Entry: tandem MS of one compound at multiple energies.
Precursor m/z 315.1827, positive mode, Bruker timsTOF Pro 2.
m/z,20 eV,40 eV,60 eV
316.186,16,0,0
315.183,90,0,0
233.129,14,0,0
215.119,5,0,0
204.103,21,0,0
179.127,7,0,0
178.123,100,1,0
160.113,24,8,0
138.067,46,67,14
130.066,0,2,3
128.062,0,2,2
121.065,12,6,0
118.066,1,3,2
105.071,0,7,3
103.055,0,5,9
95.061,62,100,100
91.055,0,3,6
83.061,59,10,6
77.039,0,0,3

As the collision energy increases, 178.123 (C11H16NO+) gives way to 95.061 (C5H7N2+) as the dominant ion.
1. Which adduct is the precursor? [M+H]+
2. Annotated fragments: 233.129 C13H17N2O2+; 204.103 C12H14NO2+; 178.123 C11H16NO+; 160.113 C11H14N+; 138.067 C6H8N3O+; 121.065 C8H9O+; 95.061 C5H7N2+; 83.061 C4H7N2+
3. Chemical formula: C17H22N4O2
4. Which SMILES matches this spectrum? CC1CN(C(=O)NCc2cnn(C)c2)CC(c2ccccc2)O1
